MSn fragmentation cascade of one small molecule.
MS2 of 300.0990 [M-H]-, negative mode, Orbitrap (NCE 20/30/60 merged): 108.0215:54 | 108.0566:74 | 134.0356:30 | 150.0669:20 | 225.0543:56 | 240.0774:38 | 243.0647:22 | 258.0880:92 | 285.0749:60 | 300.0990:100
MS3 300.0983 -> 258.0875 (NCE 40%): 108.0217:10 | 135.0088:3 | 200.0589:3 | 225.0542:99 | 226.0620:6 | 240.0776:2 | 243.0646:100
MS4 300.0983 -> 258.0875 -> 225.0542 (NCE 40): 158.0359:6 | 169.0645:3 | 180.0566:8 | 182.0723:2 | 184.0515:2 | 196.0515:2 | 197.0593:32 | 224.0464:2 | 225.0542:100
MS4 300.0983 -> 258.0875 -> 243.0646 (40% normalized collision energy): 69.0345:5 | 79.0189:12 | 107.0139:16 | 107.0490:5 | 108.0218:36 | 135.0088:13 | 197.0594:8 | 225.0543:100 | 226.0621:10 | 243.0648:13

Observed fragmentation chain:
C15H14N3O4- -(C2H2O)-> C13H12N3O3- -(CH5O)-> C12H7N3O2-
C15H14N3O4- -(C2H2O)-> C13H12N3O3- -(CH3)-> C12H9N3O3-
Q: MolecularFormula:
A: C15H15N3O4
Q: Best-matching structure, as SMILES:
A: COc1ccc(Oc2ncccc2NC(C)=O)c(C(N)=O)c1
